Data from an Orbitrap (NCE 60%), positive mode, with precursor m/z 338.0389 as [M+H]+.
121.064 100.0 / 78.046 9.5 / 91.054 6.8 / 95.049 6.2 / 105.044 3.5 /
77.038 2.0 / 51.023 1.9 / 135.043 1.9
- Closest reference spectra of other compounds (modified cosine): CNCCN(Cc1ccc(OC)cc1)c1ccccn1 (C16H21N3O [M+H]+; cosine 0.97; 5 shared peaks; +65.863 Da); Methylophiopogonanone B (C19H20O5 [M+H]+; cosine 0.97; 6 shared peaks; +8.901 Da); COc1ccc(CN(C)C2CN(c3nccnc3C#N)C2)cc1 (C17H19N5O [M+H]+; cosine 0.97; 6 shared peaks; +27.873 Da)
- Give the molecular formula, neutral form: C15H16BrNO3
- Main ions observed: 121.064 C8H9O+; 91.054 C7H7+; 78.046 C6H6+
- In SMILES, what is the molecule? c1cc(COc2cc(OCC)c(Br)cn2)ccc1OC
